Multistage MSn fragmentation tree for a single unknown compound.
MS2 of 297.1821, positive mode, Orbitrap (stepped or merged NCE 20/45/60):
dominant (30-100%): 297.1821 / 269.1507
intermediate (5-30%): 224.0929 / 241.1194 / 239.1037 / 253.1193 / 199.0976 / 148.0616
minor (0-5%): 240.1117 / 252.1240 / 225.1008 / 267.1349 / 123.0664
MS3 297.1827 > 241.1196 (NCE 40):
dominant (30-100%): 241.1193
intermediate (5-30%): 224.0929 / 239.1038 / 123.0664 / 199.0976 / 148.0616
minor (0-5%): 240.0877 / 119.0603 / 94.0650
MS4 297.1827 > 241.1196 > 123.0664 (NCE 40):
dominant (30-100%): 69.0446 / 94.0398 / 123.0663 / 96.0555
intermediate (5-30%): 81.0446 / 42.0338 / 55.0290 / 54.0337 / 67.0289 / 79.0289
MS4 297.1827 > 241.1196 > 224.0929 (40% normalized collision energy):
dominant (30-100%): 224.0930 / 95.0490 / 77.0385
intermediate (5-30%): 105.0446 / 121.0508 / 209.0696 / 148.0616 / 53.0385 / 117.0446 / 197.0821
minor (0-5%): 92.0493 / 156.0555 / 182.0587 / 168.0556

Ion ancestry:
C16H21N6+ -(C4H8)-> C12H13N6+ -(H3N)-> C12H10N5+
ADDUCT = [M+H]+
FORMULA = C16H20N6
NAME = N~6~,N~6~-diethyl-1-methyl-N~4~-phenyl-1H-pyrazolo(3,4-d)pyrimidine-4,6-diamine
SMILES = CCN(CC)c1nc(Nc2ccccc2)c2cnn(C)c2n1
